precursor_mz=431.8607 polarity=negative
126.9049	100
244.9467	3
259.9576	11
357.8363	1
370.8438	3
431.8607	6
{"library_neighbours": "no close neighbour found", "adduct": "[M-H]-", "formula": "C9H9I2NO3", "fragments": "259.9576 C8H7INO-; 126.9049 I-", "diagnostic_ions": "126.9049 = iodide", "rdbe": "5", "smiles": "NC(Cc1cc(I)c(O)c(I)c1)C(=O)O", "name": "3,5-Diiodo-L-tyrosine", "main_family": "Hominidae", "instrument": "Orbitrap ID-X, MSn scans merged into one pseudo-MS2", "collision_energy": "stepped or merged NCE 20/30/40/60"}
